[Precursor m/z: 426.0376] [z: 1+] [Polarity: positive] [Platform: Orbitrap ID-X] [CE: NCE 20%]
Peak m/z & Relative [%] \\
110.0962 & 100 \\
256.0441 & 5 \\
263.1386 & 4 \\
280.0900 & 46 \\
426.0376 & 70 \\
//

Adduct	[M+H]+
Formula	C18H18BrClFN3O
Rdbe	10
Groups	amide, benzene ring, piperidine, pyrrolidine, pyrazole, aryl fluoride, aryl chloride
Smiles	O=C(Cc1c(F)cccc1Cl)N1C2CCC1CC(n1cc(Br)cn1)C2
